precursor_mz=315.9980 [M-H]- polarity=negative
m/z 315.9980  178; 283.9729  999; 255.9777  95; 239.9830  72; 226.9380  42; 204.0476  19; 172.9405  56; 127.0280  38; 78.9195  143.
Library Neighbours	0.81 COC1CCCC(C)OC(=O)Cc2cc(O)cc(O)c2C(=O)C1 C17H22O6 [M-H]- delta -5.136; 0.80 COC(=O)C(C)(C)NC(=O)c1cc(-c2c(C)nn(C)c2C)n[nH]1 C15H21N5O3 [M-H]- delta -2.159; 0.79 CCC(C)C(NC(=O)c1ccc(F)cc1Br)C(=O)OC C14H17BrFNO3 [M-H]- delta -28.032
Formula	C12H13BrFNO3
Precursor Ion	C12H12BrFNO3-
Neutral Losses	CH4O (methanol) to 283.9729
Diagnostic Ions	78.9195 = bromide
Name	methyl 2-[(3-bromo-4-fluorophenyl)formamido]butanoate
Smiles	CCC(NC(=O)c1ccc(F)c(Br)c1)C(=O)OC
Instrument	Bruker timsTOF Pro 2
Collision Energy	20 eV
Ccs	163.0
